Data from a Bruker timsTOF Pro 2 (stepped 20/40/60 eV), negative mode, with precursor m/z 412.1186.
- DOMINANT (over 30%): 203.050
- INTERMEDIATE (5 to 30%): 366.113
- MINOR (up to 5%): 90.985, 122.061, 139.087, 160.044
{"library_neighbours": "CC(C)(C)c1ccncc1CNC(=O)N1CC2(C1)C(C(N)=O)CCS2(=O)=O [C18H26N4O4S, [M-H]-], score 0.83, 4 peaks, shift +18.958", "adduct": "[M+HCOO]-", "neutral_mass": "367.1202", "candidate_formulas": "C16H21N3O5S (+0.6 ppm), C15H19FN5O3P (-1.5 ppm), C25H15F2N (+8.6 ppm), C10H19FN7O5P (+9.4 ppm); 101 CHNOPSFCl formulas within 10 ppm", "formula": "C16H21N3O5S", "fragments": "366.113 C16H20N3O5S-, 203.050 C7H11N2O3S-, 160.044 C6H10NO2S-", "smiles": "COc1ccc(CNC(=O)N2CC3(C2)C(C(N)=O)CCS3(=O)=O)cc1"}
